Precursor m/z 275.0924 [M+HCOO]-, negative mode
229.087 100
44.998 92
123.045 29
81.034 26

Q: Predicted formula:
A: C14H14O3
Q: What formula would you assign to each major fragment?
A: 229.087 C14H13O3-; 123.045 C7H7O2-; 81.034 C5H5O-
Q: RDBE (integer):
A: 8
Q: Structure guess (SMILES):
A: Oc1ccc(CCc2cc(O)cc(O)c2)cc1
Q: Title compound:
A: Dihydroresveratrol
Q: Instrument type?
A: Orbitrap ID-X
Q: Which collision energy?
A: NCE 15/20/60 merged
